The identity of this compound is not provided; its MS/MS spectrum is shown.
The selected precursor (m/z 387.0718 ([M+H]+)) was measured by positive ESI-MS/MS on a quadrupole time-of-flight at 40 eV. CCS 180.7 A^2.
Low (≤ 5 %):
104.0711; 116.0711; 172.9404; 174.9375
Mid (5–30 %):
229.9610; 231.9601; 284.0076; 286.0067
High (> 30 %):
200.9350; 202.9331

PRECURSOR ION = C16H21BrFN2O3+
FORMULA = C16H20BrFN2O3
GROUPS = carboxylic acid; amide; tertiary amine; benzene ring; piperidine; aryl fluoride; aryl bromide
SMILES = C(C(=O)O)N(CC)C1CCN(C(=O)c2cc(F)ccc2Br)CC1
